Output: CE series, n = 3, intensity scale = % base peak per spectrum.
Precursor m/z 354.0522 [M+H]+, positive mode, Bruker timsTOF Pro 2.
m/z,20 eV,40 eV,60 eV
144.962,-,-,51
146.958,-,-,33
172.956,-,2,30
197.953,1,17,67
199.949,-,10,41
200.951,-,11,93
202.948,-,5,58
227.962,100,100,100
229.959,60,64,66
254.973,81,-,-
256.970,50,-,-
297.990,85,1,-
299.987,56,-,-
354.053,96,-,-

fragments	297.990 C10H6Cl2N5O2+, 227.962 C9H4Cl2NO2+, 200.951 C8H3Cl2O2+, 197.953 C8H2Cl2NO+, 172.956 C7H3Cl2O+, 144.962 C6H3Cl2+
formula	C14H13Cl2N5O2
smiles	CCCCn1nnnc1CN1C(=O)c2cc(Cl)c(Cl)cc2C1=O
